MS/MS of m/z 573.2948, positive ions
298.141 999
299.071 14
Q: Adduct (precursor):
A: [2M+Na]+
Q: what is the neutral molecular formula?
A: C16H21NO3
Q: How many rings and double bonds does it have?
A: 7
Q: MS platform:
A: Bruker timsTOF Pro 2
Q: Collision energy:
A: 20 eV
Q: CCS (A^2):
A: 238.9
